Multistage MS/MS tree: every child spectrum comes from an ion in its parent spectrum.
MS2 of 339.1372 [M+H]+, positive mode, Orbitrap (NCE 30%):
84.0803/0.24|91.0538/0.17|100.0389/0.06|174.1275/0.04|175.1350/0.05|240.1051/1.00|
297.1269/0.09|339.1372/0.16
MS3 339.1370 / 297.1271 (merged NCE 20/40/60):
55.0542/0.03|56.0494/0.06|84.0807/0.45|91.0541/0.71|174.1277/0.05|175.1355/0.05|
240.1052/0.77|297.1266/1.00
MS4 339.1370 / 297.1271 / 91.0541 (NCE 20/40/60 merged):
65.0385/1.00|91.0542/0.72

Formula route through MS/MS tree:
C16H23N2O4S+, minus C2H2O gives C14H21N2O3S+, minus C7H14N2O3S gives C7H7+
- Give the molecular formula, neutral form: C16H22N2O4S
- Identify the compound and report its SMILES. CC(=O)NCC(=O)N1CCC(S(=O)(=O)Cc2ccccc2)CC1
